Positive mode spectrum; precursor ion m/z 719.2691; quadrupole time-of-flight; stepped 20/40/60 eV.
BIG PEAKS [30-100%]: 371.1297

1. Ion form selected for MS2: [2M+Na]+
2. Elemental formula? C17H18F2N4O2
